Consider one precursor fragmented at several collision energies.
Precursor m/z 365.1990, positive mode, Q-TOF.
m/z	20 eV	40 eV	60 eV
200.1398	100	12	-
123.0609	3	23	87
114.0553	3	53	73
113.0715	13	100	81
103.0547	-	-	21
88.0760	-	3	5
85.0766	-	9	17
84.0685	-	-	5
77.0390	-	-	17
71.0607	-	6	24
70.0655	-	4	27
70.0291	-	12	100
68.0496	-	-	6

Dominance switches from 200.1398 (C9H18N3O2+) to 70.0291 (C3H4NO+) across the collision energy range.
{"adduct": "[M+H]+", "fragments": "200.1398 C9H18N3O2+, 123.0609 C8H8F+, 114.0553 C5H8NO2+, 113.0715 C5H9N2O+, 103.0547 C8H7+, 85.0766 C4H9N2+, 77.0390 C6H5+, 71.0607 C3H7N2+", "formula": "C18H25FN4O3", "smiles": "Cc1ccc(CNC(=O)N2CCN(C(=O)N3CCOCC3)CC2)cc1F"}
